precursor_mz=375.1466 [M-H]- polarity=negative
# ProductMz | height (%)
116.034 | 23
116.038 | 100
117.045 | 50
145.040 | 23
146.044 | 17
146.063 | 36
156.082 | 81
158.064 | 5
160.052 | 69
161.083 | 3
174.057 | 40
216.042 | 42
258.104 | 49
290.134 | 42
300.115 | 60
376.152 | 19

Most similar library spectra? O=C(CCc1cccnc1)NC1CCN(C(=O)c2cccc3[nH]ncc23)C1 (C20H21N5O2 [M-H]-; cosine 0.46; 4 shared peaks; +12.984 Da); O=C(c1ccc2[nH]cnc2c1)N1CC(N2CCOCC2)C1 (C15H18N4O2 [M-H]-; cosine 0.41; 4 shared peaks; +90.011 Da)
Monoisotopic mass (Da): 376.1535
Formulas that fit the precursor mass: C21H20N4O3 (+0.9 ppm), C13H30ClFN4OS2 (+1.4 ppm), C16H29ClF3O2P (-1.9 ppm), C16H21ClN8O (+3.2 ppm), C11H21ClF4N8 (+6.6 ppm); 101 CHNOPSFCl formulas within 10 ppm
Molecular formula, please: C21H20N4O3
Fragmentation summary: 300.115 C19H14N3O-; 160.052 C8H6N3O-; 156.082 C11H10N-; 117.045 C7H5N2-; 116.038 C7H4N2-
Write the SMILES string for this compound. C1C(CC2COCC(=O)N2)c2ccccc2N1C(=O)c1ccc2[nH]ncc2c1
Give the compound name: 5-{[1-(1H-indazole-5-carbonyl)-2,3-dihydro-1H-indol-3-yl]methyl}morpholin-3-one
MS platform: Bruker timsTOF Pro 2
Energy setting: 40 eV
Collision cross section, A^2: 213.6
